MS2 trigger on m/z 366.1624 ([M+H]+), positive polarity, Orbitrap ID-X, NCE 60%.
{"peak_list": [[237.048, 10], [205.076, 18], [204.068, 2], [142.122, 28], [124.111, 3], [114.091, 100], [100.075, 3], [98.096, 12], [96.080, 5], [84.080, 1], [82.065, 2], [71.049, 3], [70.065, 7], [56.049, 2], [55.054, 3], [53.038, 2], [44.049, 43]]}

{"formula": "C21H23N3OS", "smiles": "N#Cc1ccc2c(c1)N(CCCN1CCC(O)CC1)c1ccccc1S2", "name": "periciazine"}
